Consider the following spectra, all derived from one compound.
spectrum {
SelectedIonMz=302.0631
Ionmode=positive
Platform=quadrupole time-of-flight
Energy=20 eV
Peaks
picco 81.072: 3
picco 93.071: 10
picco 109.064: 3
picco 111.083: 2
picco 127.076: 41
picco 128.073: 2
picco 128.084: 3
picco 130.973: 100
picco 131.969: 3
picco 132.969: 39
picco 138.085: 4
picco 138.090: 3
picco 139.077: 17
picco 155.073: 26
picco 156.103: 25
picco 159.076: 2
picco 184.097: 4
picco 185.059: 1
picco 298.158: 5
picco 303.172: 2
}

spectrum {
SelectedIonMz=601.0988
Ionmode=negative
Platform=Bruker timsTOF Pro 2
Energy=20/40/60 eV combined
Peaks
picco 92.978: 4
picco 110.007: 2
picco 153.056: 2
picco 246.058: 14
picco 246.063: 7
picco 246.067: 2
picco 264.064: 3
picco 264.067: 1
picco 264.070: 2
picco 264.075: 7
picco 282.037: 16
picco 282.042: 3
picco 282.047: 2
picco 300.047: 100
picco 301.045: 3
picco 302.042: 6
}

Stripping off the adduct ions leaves 301.0558 from 302.0631 as [M+H]+; 301.0530 from 601.0988 as [2M-H]-.
Question: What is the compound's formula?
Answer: C13H16ClNO3S
Question: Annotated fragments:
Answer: from the [M+H]+ precursor, 156.103 C8H14NO2+; 139.077 C8H11O2+; 130.973 C5H4ClS+; 127.076 C7H11O2+; 93.071 C7H9+
Question: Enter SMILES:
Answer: C1(C(=O)NCc2ccc(Cl)s2)CCC(C(=O)O)CC1
